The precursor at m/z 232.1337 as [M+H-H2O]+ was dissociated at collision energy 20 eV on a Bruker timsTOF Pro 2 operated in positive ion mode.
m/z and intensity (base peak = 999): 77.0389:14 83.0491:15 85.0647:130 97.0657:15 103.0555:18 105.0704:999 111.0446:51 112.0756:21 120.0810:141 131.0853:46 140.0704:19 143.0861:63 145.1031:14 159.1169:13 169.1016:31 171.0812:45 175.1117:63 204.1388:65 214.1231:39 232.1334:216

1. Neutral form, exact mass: 249.1365
2. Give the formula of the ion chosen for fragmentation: C14H18NO2+
3. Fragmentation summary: 204.1388 C13H18NO+; 120.0810 C8H10N+; 111.0446 C6H7O2+; 105.0704 C8H9+; 85.0647 C5H9O+
4. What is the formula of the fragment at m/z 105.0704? C8H9+
5. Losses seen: CO (carbon monoxide) to 204.1388
6. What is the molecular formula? C14H19NO3
7. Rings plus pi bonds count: 6
8. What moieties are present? amide, alcohol, benzene ring
9. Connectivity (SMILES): O=C(NCc1cccc(CO)c1)C1CCCCO1
